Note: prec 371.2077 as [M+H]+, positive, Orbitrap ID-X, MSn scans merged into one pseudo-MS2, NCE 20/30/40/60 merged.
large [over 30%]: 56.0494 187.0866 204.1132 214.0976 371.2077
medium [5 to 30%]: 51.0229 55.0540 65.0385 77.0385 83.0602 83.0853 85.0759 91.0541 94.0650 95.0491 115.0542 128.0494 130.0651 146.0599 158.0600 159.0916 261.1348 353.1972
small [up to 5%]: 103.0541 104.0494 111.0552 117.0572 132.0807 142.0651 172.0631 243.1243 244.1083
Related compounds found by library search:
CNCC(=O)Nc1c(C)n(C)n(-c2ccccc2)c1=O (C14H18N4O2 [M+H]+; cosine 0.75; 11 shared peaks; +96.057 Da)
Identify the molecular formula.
C20H26N4O3
Formula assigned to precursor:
C20H27N4O3+
What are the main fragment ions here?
214.0976 C12H12N3O+; 204.1132 C11H14N3O+; 56.0494 C3H6N+
Substructure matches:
amide; benzene ring; pyrazole
Proposed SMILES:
Cc1c(NC(=O)CNC(=O)C2CCCCC2)c(=O)n(-c2ccccc2)n1C
